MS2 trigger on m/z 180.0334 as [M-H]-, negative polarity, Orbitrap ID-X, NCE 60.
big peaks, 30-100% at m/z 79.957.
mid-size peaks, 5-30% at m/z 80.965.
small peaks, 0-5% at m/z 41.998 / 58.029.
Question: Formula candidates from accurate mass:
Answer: C8H8ClN3 (0.0 ppm), C5H11NO4S (-1.1 ppm), C6H4FN5O (+3.8 ppm)
Question: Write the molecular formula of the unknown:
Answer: C5H11NO4S
Question: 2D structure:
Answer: CC(=O)NCCCS(=O)(=O)O
Question: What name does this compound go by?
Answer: Acamprosate
